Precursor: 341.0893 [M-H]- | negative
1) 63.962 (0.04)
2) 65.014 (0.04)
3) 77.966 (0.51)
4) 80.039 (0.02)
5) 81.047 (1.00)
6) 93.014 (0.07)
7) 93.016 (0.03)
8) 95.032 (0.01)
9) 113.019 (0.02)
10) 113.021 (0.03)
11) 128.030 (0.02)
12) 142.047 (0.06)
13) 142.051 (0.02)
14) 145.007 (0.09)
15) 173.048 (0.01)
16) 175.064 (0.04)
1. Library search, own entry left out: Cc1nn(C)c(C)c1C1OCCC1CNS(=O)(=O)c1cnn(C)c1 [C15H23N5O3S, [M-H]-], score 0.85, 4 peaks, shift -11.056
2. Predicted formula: C14H16F2N4O2S
3. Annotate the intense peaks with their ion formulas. 145.007 C4H5N2O2S-; 142.047 C7H6F2N-; 113.021 C6H3F2-; 93.014 C6H2F-; 77.966 NO2S-; 65.014 C3HN2-; 63.962 O2S-
4. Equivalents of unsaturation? 8
5. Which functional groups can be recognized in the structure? aniline nitrogen, sulfonamide, benzene ring, pyrrolidine, pyrazole, aryl fluoride
6. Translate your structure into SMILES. Cn1cc(S(=O)(=O)NC2CCN(c3ccc(F)cc3F)C2)cn1
7. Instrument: Bruker timsTOF Pro 2
8. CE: 60 eV
9. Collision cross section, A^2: 179.1
